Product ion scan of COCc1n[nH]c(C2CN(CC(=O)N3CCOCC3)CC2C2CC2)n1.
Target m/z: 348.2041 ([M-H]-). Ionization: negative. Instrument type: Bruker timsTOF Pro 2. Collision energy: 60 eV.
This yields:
78.035 [0.136] C5H4N-
106.039 [0.171] C5H4N3-
108.056 [0.090] C5H6N3-
138.067 [1.000] C6H8N3O-
146.073 [0.085] C8H8N3-
178.098 [0.181] C9H12N3O-
233.140 [0.095] C12H17N4O-
Collision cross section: 185.7
